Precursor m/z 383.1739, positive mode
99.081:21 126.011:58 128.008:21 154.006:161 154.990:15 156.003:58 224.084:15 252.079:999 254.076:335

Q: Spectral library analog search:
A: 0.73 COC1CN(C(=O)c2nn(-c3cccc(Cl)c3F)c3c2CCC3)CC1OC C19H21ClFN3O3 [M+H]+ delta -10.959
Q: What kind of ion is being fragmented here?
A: [M+H]+
Q: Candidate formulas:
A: C20H22F4N2O (-0.5 ppm), C18H27FN4S2 (+1.3 ppm), C19H27ClN2O4 (+1.8 ppm), C13H28ClN6O3P (+4.5 ppm), C23H27O3P (-8.3 ppm); 89 CHNOPSFCl formulas within 10 ppm
Q: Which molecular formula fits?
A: C19H27ClN2O4
Q: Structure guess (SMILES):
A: CCC(C)N(CC(=O)O)C(=O)c1cc(NC(=O)CC(C)(C)C)ccc1Cl
Q: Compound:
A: 2-[N-(butan-2-yl)-1-[2-chloro-5-(3,3-dimethylbutanamido)phenyl]formamido]acetic acid
Q: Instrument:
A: Bruker timsTOF Pro 2
Q: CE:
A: 40 eV
Q: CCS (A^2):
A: 193.3
